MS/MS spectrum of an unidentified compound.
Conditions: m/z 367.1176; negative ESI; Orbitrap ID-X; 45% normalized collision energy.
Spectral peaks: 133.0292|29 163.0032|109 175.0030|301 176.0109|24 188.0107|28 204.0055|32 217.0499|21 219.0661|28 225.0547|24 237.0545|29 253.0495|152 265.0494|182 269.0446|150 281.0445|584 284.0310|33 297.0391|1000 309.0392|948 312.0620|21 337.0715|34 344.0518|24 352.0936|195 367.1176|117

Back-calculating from [M-H]-, 367.1176 + 1.0073 yields a neutral mass of 368.1249 Da.
Mass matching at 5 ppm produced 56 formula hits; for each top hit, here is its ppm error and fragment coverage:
C19H22F2O3S -2.4 ppm, 98%
C10H24F3N4O3PS -2.7 ppm, 88%
C21H20O6 -3.0 ppm, 98%
C11H24ClF3N4O2S -3.2 ppm, 88%
Coverage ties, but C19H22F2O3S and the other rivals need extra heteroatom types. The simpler C21H20O6 is right (-3.0 ppm; RDBE 12).
Product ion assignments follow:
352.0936 C20H16O6-, loss of a methyl radical (CH3)
337.0715 C19H13O6-, loss of C2H6
297.0391 C16H9O6-, loss of C5H10
281.0445 C16H9O5-, loss of C5H10O
269.0446 C15H9O5-, loss of C6H10O
265.0494 C16H9O4-, loss of C5H10O2
253.0495 C15H9O4-, loss of C6H10O2
175.0030 C9H3O4-, loss of C12H16O2
163.0032 C8H3O4-, loss of C13H16O2
Which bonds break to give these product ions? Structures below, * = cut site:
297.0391 *c1c(O)cc(O)c2c(=O)c(O)c(-c3ccc(OC)cc3)oc12
269.0446 *c1ccc(-c2oc3c(*)c(O)cc(O)c3c(=O)c2O)cc1
What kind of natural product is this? Shikimates and Phenylpropanoids > Flavonoids
These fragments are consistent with Icaritin, C21H20O6 (COc1ccc(-c2oc3c(CC=C(C)C)c(O)cc(O)c3c(=O)c2O)cc1).
